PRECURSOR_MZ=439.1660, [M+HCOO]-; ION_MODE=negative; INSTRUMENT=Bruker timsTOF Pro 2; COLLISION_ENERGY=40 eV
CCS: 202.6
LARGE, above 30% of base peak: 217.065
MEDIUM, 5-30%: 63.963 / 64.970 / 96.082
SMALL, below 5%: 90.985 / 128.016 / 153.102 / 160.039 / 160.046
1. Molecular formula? C18H26N4O4S
2. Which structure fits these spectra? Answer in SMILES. CNC(=O)C1CCS(=O)(=O)C12CN(C(=O)NCC(C)(C)c1ccncc1)C2
3. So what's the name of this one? N8-methyl-N2-[2-methyl-2-(pyridin-4-yl)propyl]-5,5-dioxo-5lambda6-thia-2-azaspiro[3.4]octane-2,8-dicarboxamide
